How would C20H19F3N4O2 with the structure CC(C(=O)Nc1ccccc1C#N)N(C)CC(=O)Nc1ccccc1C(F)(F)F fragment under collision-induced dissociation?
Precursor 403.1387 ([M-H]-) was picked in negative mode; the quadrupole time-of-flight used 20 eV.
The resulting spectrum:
MAJOR (over 30%): 117.046 [C7H5N2-] 160.038 [C7H5F3N-]
MODERATE (5 to 30%): 214.099 [C12H12N3O-] 242.094 [C13H12N3O2-] 257.091 [C12H12F3N2O-] 285.086 [C13H12F3N2O2-] 403.140 [C20H18F3N4O2-]
Collision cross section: 191.8
